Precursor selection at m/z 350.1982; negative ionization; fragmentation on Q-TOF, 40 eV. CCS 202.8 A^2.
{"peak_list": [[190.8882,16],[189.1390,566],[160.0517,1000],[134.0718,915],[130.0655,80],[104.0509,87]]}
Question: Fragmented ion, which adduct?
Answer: [M-H]-
Question: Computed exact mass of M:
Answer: 351.2059
Question: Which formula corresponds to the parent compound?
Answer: C20H25N5O
Question: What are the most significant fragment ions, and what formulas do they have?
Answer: 189.1390 C12H17N2-; 160.0517 C8H6N3O-; 134.0718 C7H8N3-
Question: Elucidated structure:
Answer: Cc1cccc(N2CCN(C(=O)Nc3ccc(C4CC4)nn3)CC2)c1C
